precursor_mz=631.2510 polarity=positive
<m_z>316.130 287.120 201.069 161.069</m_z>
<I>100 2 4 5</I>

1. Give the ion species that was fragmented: [2M+H]+
2. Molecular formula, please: C16H17N3O4
3. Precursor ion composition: C32H35N6O8+
4. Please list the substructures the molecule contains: carboxylic acid, amide, benzene ring, pyrrolidine, pyrimidine
5. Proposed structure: Cc1cccc2c(=O)n(CC(=O)N3CCCC3C(=O)O)cnc12
6. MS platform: Bruker timsTOF Pro 2
7. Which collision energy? stepped 20/40/60 eV
8. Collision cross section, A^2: 233.3
